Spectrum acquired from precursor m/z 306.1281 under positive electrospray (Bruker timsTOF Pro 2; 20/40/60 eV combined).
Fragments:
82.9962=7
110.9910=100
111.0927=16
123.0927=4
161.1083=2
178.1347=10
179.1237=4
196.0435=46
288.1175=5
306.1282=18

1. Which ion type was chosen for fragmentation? [M+H]+
2. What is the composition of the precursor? C15H20N3O2S+
3. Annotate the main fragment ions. 288.1175 C15H18N3OS+, 196.0435 C9H10NO2S+, 178.1347 C10H16N3+, 123.0927 C7H11N2+, 111.0927 C6H11N2+, 110.9910 C5H3OS+, 82.9962 C4H3S+
4. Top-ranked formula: C15H19N3O2S
5. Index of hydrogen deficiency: 8
6. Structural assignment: Cc1nn(C)c(C)c1C1OCCC1NC(=O)c1ccsc1
7. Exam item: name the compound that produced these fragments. N-[(2R,3S)-2-(1,3,5-trimethyl-1H-pyrazol-4-yl)oxolan-3-yl]thiophene-3-carboxamide
